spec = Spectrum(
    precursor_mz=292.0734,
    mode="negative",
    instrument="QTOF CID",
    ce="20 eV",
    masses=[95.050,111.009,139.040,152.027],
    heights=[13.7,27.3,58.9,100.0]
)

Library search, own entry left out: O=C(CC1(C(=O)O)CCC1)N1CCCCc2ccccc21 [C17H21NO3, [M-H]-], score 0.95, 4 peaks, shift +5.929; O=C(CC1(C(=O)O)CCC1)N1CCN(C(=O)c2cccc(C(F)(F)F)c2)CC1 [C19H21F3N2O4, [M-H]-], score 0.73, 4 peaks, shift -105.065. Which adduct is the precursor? [M-H]-. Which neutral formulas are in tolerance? C9H11N9OS (-0.2 ppm), C15H16ClNO3 (-4.1 ppm), C8H15N5O5S (+4.4 ppm), C11H12ClN7O (+5.1 ppm); 41 CHNOPSFCl formulas within 10 ppm. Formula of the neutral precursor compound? C15H16ClNO3. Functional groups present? carboxylic acid, amide, benzene ring, aryl chloride. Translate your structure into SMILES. O=C(CC1(C(=O)O)CCC1)N1CCc2ccc(Cl)cc21.
